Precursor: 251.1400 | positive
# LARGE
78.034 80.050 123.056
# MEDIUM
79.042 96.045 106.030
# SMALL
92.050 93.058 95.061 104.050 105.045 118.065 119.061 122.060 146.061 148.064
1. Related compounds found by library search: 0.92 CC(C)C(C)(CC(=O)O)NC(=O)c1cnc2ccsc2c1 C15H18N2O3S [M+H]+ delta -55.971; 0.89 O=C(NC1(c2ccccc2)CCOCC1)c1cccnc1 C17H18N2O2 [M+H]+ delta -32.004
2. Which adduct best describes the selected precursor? [M+H]+
3. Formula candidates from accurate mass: C13H18N2O3 (+3.9 ppm), C13H18F4 (-7.0 ppm), C10H22N2O3S (-9.6 ppm); 10 CHNOPSFCl formulas within 10 ppm
4. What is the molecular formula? C13H18N2O3
5. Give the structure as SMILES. CC(C)(NC(=O)c1cccnc1)C(C)(C)C(=O)O
6. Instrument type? Bruker timsTOF Pro 2
7. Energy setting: 60 eV
8. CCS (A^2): 162.3
